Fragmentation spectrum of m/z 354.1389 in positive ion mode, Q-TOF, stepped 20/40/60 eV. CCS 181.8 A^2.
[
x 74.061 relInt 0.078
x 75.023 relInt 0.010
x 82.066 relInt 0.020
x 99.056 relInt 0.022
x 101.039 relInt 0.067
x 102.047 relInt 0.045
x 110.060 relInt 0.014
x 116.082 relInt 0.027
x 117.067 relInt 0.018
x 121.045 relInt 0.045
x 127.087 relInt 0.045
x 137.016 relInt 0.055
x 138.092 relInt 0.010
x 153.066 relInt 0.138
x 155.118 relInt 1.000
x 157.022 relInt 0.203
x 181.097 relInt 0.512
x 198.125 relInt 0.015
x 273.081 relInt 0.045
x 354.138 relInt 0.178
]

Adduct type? [M+H]+. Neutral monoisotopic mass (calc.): 353.1306. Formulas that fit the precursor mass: C17H21ClFN3O2 (+2.8 ppm), C20H20ClN3O (+6.0 ppm), C9H18F2N9O2P (+7.7 ppm); 67 CHNOPSFCl formulas within 10 ppm. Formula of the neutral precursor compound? C17H21ClFN3O2. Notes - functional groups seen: amide; urea; benzene ring; aryl fluoride; aryl chloride. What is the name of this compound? N-[1-(2-chloro-6-fluorophenyl)ethyl]-3-cyclobutaneamidoazetidine-1-carboxamide. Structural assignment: CC(NC(=O)N1CC(NC(=O)C2CCC2)C1)c1c(F)cccc1Cl.
